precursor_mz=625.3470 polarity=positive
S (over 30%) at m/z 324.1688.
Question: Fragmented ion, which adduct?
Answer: [2M+Na]+
Question: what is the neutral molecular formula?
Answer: C17H23N3O2
Question: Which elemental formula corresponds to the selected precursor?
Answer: C34H46N6NaO4+
Question: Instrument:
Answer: Bruker timsTOF Pro 2
Question: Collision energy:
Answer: 40 eV
Question: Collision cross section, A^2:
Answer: 247.1
